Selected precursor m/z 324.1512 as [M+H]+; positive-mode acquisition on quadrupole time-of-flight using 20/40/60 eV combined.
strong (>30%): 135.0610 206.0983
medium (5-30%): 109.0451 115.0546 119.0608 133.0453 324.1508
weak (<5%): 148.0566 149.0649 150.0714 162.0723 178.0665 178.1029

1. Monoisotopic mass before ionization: 323.1434
2. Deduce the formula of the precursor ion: C19H19FN3O+
3. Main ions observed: 206.0983 C12H13FNO+, 135.0610 C9H8F+, 133.0453 C9H6F+, 115.0546 C9H7+, 109.0451 C7H6F+
4. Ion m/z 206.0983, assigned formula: C12H13FNO+
5. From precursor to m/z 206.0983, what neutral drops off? C7H6N2
6. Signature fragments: 109.0451 = fluorobenzyl
7. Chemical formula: C19H18FN3O
8. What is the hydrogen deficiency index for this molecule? 12
9. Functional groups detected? amide; benzene ring; imidazole; aryl fluoride
10. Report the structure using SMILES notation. O=C(NCCn1cnc2ccccc21)C1(c2ccc(F)cc2)CC1
